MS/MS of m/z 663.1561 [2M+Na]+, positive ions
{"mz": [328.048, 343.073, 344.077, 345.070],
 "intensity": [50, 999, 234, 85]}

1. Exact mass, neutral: 320.0831
2. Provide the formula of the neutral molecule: C15H16N2O4S
3. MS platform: Bruker timsTOF Pro 2
4. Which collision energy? 60 eV
5. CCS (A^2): 248.3
